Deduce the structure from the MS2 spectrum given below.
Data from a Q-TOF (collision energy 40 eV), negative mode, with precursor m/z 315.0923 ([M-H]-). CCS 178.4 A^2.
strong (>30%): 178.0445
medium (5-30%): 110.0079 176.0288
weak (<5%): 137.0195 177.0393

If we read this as [M-H]-, the neutral should be 315.0923 + 1.0073 = 316.0996 Da.
Of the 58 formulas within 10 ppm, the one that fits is C15H16N4O2S (+0.6 ppm, RDBE 10).
Interpretation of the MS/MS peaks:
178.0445 C8H8N3S-, loss of C7H7NO2
176.0288 C8H6N3S-, loss of C7H9NO2
The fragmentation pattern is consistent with Cc1nc(N)c2c(C)c(C(=O)NCCc3ccco3)sc2n1, formula C15H16N4O2S.
